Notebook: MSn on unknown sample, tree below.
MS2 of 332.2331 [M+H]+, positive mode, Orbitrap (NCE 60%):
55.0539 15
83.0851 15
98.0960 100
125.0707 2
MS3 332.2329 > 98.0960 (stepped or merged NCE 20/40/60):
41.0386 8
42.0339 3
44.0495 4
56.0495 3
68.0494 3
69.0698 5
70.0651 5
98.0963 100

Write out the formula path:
C19H30N3O2+ -(C13H18N2O2)-> C6H12N+
Formula: C19H29N3O2
Smiles: Cc1ncn(CC2CCN(C(=O)CC3CCCC3)CC2)c(=O)c1C
